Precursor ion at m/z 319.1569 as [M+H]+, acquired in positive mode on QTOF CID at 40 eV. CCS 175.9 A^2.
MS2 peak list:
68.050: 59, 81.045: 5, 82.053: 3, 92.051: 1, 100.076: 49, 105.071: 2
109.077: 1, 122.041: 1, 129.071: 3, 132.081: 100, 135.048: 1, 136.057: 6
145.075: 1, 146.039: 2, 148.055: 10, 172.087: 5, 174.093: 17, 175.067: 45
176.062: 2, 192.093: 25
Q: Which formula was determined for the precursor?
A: C16H20FN4O2+
Q: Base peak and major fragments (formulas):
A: 175.067 C10H8FN2+; 100.076 C5H10NO+; 68.050 C4H6N+
Q: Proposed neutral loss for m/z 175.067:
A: C6H12N2O2
Q: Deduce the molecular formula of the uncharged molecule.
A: C16H19FN4O2
Q: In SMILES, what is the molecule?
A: COC1CNC(C(=O)Nc2cnn(-c3ccccc3F)c2C)C1
Q: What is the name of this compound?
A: (2R,4R)-N-[1-(2-fluorophenyl)-5-methyl-1H-pyrazol-4-yl]-4-methoxypyrrolidine-2-carboxamide
